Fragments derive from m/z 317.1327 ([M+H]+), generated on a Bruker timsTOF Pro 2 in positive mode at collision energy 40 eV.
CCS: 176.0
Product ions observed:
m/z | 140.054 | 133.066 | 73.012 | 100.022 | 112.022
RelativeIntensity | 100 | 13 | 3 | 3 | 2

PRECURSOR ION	C17H21N2O2S+
FORMULA	C17H20N2O2S
SMILES	Cc1csc(C(C)(C)NC(=O)Cc2ccc3c(c2)CCO3)n1
